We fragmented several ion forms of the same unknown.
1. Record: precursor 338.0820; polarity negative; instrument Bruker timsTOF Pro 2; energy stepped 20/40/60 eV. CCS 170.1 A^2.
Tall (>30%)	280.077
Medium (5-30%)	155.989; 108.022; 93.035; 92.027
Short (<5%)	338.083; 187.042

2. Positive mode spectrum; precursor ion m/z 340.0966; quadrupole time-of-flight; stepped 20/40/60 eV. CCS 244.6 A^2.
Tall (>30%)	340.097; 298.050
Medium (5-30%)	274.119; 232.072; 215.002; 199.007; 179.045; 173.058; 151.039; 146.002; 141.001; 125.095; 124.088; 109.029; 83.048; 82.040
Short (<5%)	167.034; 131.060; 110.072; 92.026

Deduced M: 339.0893 from 338.0820 as [M-H]-; 339.0893 from 340.0966 as [M+H]+.
FORMULA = C14H17N3O5S
FRAGMENTS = from the [M-H]- precursor, 280.077 C12H14N3O3S-; 93.035 C6H5O-
SMILES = c1cc(NS(=O)(=O)c2ccc(OCC(=O)O)cc2)nn1C(C)C
